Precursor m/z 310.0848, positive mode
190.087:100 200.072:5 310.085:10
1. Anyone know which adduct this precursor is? [M+H]+
2. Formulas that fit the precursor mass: C15H16ClNO4 (+2.4 ppm), C7H14F3N3O7 (-2.8 ppm), C10H14ClF2N5O2 (-9.3 ppm); 56 CHNOPSFCl formulas within 10 ppm
3. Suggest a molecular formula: C15H16ClNO4
4. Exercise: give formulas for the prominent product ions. 200.072 C12H10NO2+, 190.087 C11H12NO2+
5. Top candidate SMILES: C=C(Cl)COC(=O)C(C)(O)CN1Cc2ccccc2C1=O
6. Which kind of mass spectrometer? Bruker timsTOF Pro 2
7. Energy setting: 20 eV
8. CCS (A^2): 162.0
